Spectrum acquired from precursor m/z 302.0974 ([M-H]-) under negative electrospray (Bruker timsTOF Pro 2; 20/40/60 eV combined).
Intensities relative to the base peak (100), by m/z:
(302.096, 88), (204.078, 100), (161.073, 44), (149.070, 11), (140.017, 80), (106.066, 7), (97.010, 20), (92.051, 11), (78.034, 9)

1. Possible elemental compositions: C15H17N3O2S (+1.7 ppm), C13H19FNO4P (+3.6 ppm), C10H18ClN7S (+4.6 ppm); 45 CHNOPSFCl formulas within 10 ppm
2. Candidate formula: C15H17N3O2S
3. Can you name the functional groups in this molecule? amide, pyridine, thiophene
4. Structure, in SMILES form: Cc1ccsc1C(=O)NCCC(=O)NCc1cccnc1
